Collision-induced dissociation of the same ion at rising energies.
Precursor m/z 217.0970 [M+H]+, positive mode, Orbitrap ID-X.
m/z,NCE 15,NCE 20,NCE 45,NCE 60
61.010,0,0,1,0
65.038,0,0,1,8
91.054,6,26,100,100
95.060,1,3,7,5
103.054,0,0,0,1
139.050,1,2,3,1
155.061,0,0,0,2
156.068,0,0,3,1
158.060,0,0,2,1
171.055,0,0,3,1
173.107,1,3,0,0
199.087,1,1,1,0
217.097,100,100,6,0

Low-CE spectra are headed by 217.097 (C12H13N2O2+); high-CE spectra are headed by 91.054 (C7H7+).
1. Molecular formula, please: C12H12N2O2
2. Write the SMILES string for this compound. c1cccc(Cc2c(C(=O)O)cnn2C)c1
